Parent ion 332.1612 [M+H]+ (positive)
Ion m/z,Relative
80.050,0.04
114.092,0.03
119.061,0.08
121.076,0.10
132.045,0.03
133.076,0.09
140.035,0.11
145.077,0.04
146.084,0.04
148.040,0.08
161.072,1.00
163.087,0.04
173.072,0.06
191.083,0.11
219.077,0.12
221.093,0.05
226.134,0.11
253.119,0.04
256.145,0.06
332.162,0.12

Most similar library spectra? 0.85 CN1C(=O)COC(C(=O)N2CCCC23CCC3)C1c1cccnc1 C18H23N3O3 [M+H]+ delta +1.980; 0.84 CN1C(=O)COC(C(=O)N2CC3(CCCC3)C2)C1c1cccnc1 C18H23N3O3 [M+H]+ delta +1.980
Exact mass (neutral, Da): 331.1532
Proposed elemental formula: C17H21N3O4
Write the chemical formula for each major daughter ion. 219.077 C11H11N2O3+; 191.083 C10H11N2O2+; 161.072 C9H9N2O+
Substructure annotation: amide; lactam; pyridine; morpholine; pyrrolidine
Enter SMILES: c1(C2C(C(=O)N3CCC4(COC4)C3)OCC(=O)N2C)cccnc1
Instrument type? Bruker timsTOF Pro 2
Which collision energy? 40 eV
CCS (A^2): 186.7
